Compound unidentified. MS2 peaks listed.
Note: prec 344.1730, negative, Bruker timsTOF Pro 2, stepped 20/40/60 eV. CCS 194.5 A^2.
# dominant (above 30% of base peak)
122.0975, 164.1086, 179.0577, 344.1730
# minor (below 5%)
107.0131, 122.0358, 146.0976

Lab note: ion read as [M-H]-, so M = 344.1730 + 1.0073 = 345.1803 Da.
10 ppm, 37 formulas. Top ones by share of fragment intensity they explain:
C17H23N5O3 +0.5 ppm, 100%
C17H31NO2S2 +1.9 ppm, 100%
C16H27NO7 +4.4 ppm, 100%
While C17H23N5O3 and C16H27NO7 explain an equal share of the peaks, the assignment goes to C17H23N5O3 (+0.5 ppm, RDBE 9).
Breaking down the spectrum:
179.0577 C7H7N4O2-, loss of C10H15NO
164.1086 C10H14NO-, loss of C7H8N4O2
146.0976 C10H12N-, loss of C7H10N4O3
122.0975 C8H12N-, loss of C9H10N4O3
122.0358 C5H4N3O-, loss of C12H18N2O2
The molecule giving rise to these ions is CNC(=O)Cn1cc(NC(=O)N2CCCCC2c2ccc(C)o2)cn1 (C17H23N5O3).
